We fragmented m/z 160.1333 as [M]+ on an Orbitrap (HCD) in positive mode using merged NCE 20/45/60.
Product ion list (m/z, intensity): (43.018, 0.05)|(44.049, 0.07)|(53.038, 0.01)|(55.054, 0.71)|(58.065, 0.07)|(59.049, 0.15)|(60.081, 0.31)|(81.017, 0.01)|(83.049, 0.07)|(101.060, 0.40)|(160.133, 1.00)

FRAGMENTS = 101.060 C5H9O2+; 83.049 C5H7O+; 60.081 C3H10N+; 59.049 C3H7O+; 58.065 C3H8N+; 55.054 C4H7+; 44.049 C2H6N+; 43.018 C2H3O+
NEUTRAL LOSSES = C3H9N (trimethylamine) to 101.060
FORMULA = C8H18NO2+
CLASS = Lipids and lipid-like molecules / Fatty Acyls
SMILES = C[N+](C)(C)CCCCC(=O)O
NAME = delta-Valerobetaine
